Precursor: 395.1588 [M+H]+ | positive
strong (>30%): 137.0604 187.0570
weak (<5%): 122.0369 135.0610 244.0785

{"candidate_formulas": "C15H19FN8O4 (+0.5 ppm), C19H26ClF3O3 (-1.9 ppm), C20H21F3N2O3 (+2.8 ppm); 137 CHNOPSFCl formulas within 10 ppm", "formula": "C20H21F3N2O3", "rdbe": "10", "groups": "methoxy, urea, benzene ring, aryl fluoride", "smiles": "COc1cc(CN(C)C(=O)NC2CC2c2ccc(F)cc2)ccc1OC(F)F", "name": "1-{[4-(difluoromethoxy)-3-methoxyphenyl]methyl}-3-[(1R,2S)-2-(4-fluorophenyl)cyclopropyl]-1-methylurea", "instrument": "Bruker timsTOF Pro 2", "collision_energy": "40 eV", "ccs": "193.1"}
